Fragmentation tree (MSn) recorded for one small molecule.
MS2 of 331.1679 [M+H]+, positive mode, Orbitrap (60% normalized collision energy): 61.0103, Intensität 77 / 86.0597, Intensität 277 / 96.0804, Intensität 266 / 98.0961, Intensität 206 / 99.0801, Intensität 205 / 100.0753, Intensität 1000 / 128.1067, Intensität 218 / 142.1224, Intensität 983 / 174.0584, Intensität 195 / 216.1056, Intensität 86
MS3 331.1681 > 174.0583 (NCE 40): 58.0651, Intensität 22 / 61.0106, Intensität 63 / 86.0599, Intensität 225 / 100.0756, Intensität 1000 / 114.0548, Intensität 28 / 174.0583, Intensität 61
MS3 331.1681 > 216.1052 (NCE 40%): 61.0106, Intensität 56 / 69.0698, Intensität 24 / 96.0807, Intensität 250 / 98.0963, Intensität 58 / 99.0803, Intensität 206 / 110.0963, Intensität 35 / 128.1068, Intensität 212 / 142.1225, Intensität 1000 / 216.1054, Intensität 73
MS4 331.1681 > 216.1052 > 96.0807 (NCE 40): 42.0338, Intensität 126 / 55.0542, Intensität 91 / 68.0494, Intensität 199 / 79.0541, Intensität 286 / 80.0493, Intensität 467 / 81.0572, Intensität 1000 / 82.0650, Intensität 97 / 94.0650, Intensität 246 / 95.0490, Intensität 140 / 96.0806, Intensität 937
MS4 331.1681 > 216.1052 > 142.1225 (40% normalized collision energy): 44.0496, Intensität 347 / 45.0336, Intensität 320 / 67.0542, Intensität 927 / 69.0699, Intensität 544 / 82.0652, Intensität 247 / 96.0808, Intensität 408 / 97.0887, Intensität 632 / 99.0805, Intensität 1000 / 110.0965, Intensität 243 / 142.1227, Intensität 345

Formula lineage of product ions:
C15H27N2O4S+ -(C8H15NO2)-> C7H12NO2S+
C15H27N2O4S+ -(C5H9NO2)-> C10H18NO2S+ -(C4H8O2S)-> C6H10N+
C15H27N2O4S+ -(C5H9NO2)-> C10H18NO2S+ -(C2H2OS)-> C8H16NO+
formula: C15H26N2O4S
smiles: COC1CN(C(=O)CSCC(=O)N2CCOCC2)CCC1C
